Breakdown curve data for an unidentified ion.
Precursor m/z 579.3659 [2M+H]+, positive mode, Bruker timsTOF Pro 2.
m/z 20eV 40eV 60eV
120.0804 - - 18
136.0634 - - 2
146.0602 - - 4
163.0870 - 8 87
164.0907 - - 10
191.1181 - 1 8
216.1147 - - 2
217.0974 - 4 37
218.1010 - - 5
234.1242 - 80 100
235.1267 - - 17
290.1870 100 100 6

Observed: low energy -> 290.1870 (C16H24N3O2+) base peak; high energy -> 234.1242 (C12H16N3O2+) base peak.
{"fragments": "290.1870 C16H24N3O2+, 234.1242 C12H16N3O2+, 217.0974 C12H13N2O2+, 163.0870 C9H11N2O+, 120.0804 C8H10N+", "formula": "C16H23N3O2", "smiles": "CN1CCC(Nc2ccc(C(=O)NC(C)(C)C)cc2)C1=O"}
